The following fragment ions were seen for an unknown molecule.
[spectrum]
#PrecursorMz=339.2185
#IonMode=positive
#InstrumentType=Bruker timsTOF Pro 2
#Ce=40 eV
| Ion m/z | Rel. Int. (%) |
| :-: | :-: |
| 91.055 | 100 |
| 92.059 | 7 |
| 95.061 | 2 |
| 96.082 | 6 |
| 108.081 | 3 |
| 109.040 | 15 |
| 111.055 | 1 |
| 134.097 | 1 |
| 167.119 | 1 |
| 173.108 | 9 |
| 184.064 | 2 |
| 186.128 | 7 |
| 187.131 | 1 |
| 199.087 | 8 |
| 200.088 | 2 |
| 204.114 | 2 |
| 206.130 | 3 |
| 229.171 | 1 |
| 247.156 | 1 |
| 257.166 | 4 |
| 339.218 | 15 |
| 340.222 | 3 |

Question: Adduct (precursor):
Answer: [M+H]+
Question: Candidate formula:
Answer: C20H26N4O
Question: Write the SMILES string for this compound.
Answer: C(c1ccccc1)N1CC2(C)CN(C(=O)c3cncn3C)CC2(C)C1
